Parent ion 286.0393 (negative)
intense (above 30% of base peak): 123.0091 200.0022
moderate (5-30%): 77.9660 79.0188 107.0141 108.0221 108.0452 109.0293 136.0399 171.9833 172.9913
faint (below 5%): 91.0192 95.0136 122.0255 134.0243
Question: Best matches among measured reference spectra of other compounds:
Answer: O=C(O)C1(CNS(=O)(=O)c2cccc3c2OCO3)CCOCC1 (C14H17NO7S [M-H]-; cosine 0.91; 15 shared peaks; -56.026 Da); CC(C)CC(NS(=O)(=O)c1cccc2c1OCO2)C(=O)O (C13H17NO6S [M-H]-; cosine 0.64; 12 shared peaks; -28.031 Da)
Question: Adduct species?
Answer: [M-H]-
Question: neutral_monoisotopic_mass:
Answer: 287.0464
Question: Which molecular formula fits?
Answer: C11H13NO6S
Question: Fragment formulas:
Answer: 200.0022 C7H6NO4S-, 109.0293 C6H5O2-, 108.0221 C6H4O2-, 107.0141 C6H3O2-, 77.9660 NO2S-
Question: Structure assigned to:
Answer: 3-(1,3-dioxaindane-4-sulfonamido)butanoic acid
Question: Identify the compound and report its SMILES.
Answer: CC(CC(=O)O)NS(=O)(=O)c1cccc2c1OCO2
Question: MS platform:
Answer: Bruker timsTOF Pro 2
Question: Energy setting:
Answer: 40 eV
Question: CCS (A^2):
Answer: 155.7
